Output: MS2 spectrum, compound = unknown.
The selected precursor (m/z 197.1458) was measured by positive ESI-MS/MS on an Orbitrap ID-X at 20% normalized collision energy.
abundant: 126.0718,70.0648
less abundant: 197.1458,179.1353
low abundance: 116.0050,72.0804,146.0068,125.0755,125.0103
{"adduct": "[M+H-H2O]+", "neutral_losses": "H2O (water) to 179.1353", "formula": "C9H19BN2O3", "name": "Talabostat", "smiles": "CC(C)C(N)C(=O)N1CCCC1B(O)O"}
